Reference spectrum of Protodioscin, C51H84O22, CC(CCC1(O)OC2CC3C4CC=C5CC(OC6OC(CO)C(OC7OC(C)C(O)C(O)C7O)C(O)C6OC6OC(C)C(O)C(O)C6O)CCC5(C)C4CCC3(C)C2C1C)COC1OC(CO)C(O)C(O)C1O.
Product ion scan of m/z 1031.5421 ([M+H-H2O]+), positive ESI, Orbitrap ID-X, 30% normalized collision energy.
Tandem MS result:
intense | 71.049 [C4H7O+], 85.028 [C4H5O2+], 129.055 [C6H9O3+], 253.196
moderate | 69.070 [C5H9+], 83.049 [C5H7O+], 109.065, 109.101, 111.044 [C6H7O2+], 115.075, 127.039 [C6H7O3+], 145.049 [C6H9O4+], 147.065 [C6H11O4+], 147.117, 157.101, 271.206
